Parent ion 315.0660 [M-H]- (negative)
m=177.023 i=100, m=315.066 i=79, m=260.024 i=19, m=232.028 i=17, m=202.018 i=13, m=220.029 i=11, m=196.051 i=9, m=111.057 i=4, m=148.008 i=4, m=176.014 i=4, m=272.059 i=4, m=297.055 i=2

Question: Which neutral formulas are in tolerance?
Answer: C15H13ClN4O2 (+1.8 ppm), C15H15F3O2S (-3.8 ppm), C8H10ClFN10O (+6.7 ppm); 76 CHNOPSFCl formulas within 10 ppm
Question: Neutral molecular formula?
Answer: C15H13ClN4O2
Question: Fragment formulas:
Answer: 260.024 C12H7ClN3O2-, 232.028 C11H7ClN3O-, 177.023 C9H6ClN2-
Question: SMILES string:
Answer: C#CCNC(=O)CNC(=O)c1c[nH]nc1-c1cccc(Cl)c1
Question: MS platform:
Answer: Bruker timsTOF Pro 2
Question: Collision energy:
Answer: stepped 20/40/60 eV
Question: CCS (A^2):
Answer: 174.8
